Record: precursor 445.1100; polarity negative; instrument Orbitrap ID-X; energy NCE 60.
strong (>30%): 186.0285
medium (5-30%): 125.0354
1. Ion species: [M-H]-
2. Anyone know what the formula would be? C22H15F5N4O
3. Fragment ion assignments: 186.0285 C7H3F3N3-
4. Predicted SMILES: O=C(NCc1ccc(F)cc1F)c1ccc(Cn2c(C(F)(F)F)nc3cccnc32)cc1
5. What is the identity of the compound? N-[(2,4-DIFLUOROPHENYL)METHYL]-4-{[2-(TRIFLUOROMETHYL)-3H-IMIDAZO[4,5-B]PYRIDIN-3-YL]METHYL}BENZAMIDE
